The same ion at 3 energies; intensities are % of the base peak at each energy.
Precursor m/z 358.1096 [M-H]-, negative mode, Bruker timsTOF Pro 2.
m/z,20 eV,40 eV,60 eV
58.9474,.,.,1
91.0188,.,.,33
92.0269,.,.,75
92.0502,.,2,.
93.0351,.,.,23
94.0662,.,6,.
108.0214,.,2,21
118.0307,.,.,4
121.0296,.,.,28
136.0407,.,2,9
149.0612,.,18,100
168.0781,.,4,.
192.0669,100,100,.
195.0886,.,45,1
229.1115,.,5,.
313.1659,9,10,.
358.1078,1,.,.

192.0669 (C10H10NO3-) dominates at low energy and 149.0612 (C9H9O2-) at high energy.
FORMULA	C19H18FNO5
SMILES	O=C(NCC(C(=O)O)c1ccc(F)cc1)c1cccc2c1OCCCO2
